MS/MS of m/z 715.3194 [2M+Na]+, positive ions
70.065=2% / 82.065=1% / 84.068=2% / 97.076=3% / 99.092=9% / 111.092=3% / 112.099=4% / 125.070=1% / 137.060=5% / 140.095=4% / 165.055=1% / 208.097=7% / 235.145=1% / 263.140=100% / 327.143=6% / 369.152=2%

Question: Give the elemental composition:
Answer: C17H22N4O4
Question: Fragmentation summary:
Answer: 263.140 C14H19N2O3+, 208.097 C11H14NO3+, 137.060 C8H9O2+, 112.099 C6H12N2+, 99.092 C5H11N2+
Question: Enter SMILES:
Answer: COc1ccccc1OCC(=O)N1CCN(Cc2noc(C)n2)CC1
Question: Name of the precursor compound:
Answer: 2-(2-methoxyphenoxy)-1-{4-[(5-methyl-1,2,4-oxadiazol-3-yl)methyl]piperazin-1-yl}ethan-1-one
Question: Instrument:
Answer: Bruker timsTOF Pro 2
Question: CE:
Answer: 60 eV
Question: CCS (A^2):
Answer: 272.4
